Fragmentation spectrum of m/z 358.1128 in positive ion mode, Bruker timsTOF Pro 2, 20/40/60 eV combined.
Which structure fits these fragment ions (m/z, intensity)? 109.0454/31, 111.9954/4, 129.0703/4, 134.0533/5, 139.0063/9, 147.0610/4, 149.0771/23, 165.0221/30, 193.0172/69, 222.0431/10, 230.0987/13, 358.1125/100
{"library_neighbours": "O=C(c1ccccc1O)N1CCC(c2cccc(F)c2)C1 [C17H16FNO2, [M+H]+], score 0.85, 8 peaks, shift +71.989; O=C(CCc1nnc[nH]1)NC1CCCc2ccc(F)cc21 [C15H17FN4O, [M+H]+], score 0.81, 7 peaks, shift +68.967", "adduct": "[M+H]+", "formula": "C19H17ClFN3O", "fragments": "222.0431 C10H9ClN3O+; 193.0172 C9H6ClN2O+; 149.0771 C10H10F+; 134.0533 C9H7F+; 109.0454 C7H6F+", "smiles": "c1c(Cl)ccc2nc(CN3CCCC3c3ccc(F)cc3)cc(=O)n12", "name": "7-chloro-2-{[2-(4-fluorophenyl)pyrrolidin-1-yl]methyl}-4H-pyrido[1,2-a]pyrimidin-4-one"}
